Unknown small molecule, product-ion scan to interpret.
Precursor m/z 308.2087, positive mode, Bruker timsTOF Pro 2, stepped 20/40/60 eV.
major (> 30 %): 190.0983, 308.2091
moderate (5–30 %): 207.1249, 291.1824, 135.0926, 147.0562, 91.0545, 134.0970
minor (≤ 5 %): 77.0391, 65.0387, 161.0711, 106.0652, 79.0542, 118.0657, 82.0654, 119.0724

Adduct [M+H]+ -> M = 308.2087 - 1.0073 = 307.2014 Da
Candidate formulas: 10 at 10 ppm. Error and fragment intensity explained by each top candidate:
C15H25N5O2 +1.9 ppm, 99%
C10H26ClN9 +4.7 ppm, 81%
C13H24F3N5 +9.9 ppm, 66%
Best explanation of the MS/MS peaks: C15H25N5O2 (+1.9 ppm, RDBE 6).
Interpreting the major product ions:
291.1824 C15H23N4O2+, loss of ammonia (H3N)
207.1249 C10H15N4O+, loss of C5H11NO
190.0983 C10H12N3O+, loss of C5H14N2O
147.0562 C8H7N2O+, loss of C7H19N3O
135.0926 C8H11N2+, loss of C7H15N3O2
Substructure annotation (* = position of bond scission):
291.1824 *C(=O)c1cc(C2CCCN(CC(=O)NC(C)CC)C2)n[nH]1
207.1249 *CN1CCCC(c2cc(C(N)=O)[nH]n2)C1
We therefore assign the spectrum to CCC(C)NC(=O)CN1CCCC(c2cc(C(N)=O)[nH]n2)C1, a compound of formula C15H25N5O2.
